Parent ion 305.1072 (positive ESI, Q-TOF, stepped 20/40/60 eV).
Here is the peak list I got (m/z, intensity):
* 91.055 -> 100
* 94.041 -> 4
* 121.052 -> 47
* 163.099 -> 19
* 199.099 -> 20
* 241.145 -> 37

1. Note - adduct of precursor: [M+H]+
2. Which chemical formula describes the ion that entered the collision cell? C14H17N4O2S+
3. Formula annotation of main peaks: 94.041 C4H4N3+; 91.055 C7H7+
4. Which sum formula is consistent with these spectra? C14H16N4O2S
5. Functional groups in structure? nitrile; sulfonamide; benzene ring; pyrazole
6. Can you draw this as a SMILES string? CC(C)n1cc(C#N)c(NS(=O)(=O)Cc2ccccc2)n1
